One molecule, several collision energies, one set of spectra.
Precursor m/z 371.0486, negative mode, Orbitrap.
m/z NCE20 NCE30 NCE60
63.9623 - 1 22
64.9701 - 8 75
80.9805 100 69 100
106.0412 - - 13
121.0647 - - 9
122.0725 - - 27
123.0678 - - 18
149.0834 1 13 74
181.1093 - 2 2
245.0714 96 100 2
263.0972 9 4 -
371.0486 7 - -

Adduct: [M-H]-
Fragments: 245.0714 C8H13N4O3S-, 149.0834 C7H9N4-, 123.0678 C5H7N4-, 122.0725 C6H8N3-, 106.0412 C5H4N3-, 80.9805 C4HS-, 64.9701 HO2S-, 63.9623 O2S-
Formula: C13H16N4O5S2
Smiles: COCCn1nnc2c1CCN(S(=O)(=O)c1cc(C(=O)O)cs1)C2
